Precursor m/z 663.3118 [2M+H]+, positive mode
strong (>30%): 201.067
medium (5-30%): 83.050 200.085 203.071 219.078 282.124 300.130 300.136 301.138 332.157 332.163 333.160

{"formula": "C17H21N3O4", "precursor_ion": "C34H43N6O8+", "smiles": "COc1ccc(-c2cc(C(=O)NC3COCCC3OC)[nH]n2)cc1", "name": "rac-N-[(3R,4R)-4-methoxyoxan-3-yl]-3-(4-methoxyphenyl)-1H-pyrazole-5-carboxamide", "instrument": "Bruker timsTOF Pro 2", "collision_energy": "60 eV", "ccs": "286.1"}
